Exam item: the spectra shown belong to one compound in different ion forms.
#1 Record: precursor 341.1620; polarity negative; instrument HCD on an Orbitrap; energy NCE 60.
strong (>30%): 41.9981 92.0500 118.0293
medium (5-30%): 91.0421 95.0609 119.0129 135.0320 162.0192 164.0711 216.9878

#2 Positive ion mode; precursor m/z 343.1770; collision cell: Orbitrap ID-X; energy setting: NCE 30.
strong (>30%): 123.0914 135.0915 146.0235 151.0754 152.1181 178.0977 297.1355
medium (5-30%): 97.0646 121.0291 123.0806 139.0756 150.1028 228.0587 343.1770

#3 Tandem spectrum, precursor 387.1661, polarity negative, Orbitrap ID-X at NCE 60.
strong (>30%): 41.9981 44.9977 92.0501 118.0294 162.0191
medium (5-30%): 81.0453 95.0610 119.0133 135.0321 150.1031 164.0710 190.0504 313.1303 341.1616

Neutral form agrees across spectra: 342.1693 from 341.1620 as [M-H]-; 342.1697 from 343.1770 as [M+H]+; 342.1679 from 387.1661 as [M+HCOO]-.
formula	C18H22N4O3
fragments	from the [M-H]- precursor, 164.0711 C9H10NO2-, 162.0192 C8H4NO3-, 118.0293 C7H4NO-, 92.0500 C6H6N-, 41.9981 CNO-
smiles	CCOC(=O)c1ccc(NC(=O)N2CCC(c3cnn(C)c3)C2)cc1
